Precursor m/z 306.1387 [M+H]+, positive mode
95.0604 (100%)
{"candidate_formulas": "C14H25ClNO2P (+0.9 ppm), C14H19N5OS (+1.3 ppm), C16H17F2N3O (-8.3 ppm), C14H16FN5O2 (+8.6 ppm); 27 CHNOPSFCl formulas within 10 ppm", "formula": "C14H19N5OS", "fragments": "95.0604 C5H7N2+", "smiles": "CC(=O)Nc1nc(CN(Cc2cnn(C)c2)C2CC2)cs1", "instrument": "Bruker timsTOF Pro 2", "collision_energy": "60 eV", "ccs": "171.2"}
